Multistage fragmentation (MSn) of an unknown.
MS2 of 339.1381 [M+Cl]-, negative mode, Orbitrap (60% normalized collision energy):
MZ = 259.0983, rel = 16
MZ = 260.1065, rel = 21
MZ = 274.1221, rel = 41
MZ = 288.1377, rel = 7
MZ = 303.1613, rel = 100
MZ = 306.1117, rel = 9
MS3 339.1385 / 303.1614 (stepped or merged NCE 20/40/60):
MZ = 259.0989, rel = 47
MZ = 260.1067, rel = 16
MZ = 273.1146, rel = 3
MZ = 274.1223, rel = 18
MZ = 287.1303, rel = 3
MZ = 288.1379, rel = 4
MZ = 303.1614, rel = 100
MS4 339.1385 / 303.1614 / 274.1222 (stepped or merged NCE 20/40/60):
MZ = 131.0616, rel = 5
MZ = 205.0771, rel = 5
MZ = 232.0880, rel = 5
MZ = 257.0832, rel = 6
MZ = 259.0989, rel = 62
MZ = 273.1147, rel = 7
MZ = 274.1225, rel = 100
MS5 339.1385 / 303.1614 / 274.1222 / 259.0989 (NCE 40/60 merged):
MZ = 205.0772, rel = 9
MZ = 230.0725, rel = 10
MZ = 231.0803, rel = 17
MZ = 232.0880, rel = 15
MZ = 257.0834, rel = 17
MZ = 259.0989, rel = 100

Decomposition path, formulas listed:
C19H20ClN4-, minus ClH gives C19H19N4-, minus C2H5 gives C17H14N4-, minus CH3 gives C16H11N4-
Formula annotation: C19H20N4
Structure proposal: CCCc1nc2c(C)cc(-c3nc4ccccc4n3C)cc2[nH]1
